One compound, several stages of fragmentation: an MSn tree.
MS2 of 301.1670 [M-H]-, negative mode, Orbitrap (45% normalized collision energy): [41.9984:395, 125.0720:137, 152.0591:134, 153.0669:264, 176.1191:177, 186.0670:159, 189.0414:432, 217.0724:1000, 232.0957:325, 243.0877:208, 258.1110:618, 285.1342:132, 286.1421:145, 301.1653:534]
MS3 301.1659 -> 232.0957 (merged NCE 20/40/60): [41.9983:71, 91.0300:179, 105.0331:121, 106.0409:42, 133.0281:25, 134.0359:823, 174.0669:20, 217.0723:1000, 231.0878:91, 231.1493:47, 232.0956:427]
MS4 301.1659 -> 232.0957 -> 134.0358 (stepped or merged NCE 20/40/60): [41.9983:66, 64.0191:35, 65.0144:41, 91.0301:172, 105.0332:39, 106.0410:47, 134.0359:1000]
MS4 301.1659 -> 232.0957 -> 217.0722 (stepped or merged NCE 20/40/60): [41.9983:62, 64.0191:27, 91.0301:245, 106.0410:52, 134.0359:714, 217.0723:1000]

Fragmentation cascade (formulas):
C16H21N4O2- -(C5H9)-> C11H12N4O2- -(C5H8NO)-> C6H4N3O-
C16H21N4O2- -(C5H9)-> C11H12N4O2- -(CH3)-> C10H9N4O2-
{"formula": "C16H22N4O2", "np_class": "Alkaloids / Histidine alkaloids / Imidazole alkaloids", "smiles": "C=CC(C)(C)c1[nH]cnc1C=C1NC(=O)C(C(C)C)NC1=O", "name": "Aurantiamine", "reported_from": "Penicillium neoechinulatum, Penicillium canescens, Penicillium aurantiogriseum"}
